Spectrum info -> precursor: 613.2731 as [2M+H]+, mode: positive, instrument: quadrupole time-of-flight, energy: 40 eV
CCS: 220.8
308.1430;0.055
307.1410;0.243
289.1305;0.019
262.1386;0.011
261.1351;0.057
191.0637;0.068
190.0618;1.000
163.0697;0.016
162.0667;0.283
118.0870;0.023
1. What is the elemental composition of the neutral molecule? C14H18N4O4
2. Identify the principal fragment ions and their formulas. 261.1351 C13H17N4O2+; 190.0618 C9H8N3O2+; 162.0667 C8H8N3O+
3. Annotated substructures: carboxylic acid; amide; pyrazole; pyrimidine
4. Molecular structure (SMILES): Cc1[nH]c2ccnn2c(=O)c1CC(=O)NC(C(=O)O)C(C)C
5. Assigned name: (2R)-3-methyl-2-(2-{5-methyl-7-oxo-4H,7H-pyrazolo[1,5-a]pyrimidin-6-yl}acetamido)butanoic acid
